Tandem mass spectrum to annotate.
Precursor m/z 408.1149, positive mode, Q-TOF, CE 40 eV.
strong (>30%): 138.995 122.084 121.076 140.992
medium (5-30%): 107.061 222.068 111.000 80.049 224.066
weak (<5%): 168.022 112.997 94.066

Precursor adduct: [M+H]+. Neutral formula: C19H22ClN3O3S. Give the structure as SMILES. CN(Cc1ccncc1)S(=O)(=O)C1CCCN(C(=O)c2cccc(Cl)c2)C1.
